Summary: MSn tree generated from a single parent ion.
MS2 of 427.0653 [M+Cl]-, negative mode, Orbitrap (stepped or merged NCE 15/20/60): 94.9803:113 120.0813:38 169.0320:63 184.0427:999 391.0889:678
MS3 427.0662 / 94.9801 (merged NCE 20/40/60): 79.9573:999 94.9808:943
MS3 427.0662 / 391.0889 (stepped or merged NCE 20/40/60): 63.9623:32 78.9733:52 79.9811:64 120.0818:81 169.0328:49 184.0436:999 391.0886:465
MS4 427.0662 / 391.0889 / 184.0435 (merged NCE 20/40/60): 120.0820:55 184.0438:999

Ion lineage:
C19H21Cl2N2O3S-, minus ClH gives C19H20ClN2O3S-, minus C11H10ClNO gives C8H10NO2S-
Q: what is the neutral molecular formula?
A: C19H21ClN2O3S
Q: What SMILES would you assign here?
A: Cc1ccc(S(=O)(=O)NCC2CC(=O)N(c3ccc(Cl)cc3)C2)c(C)c1
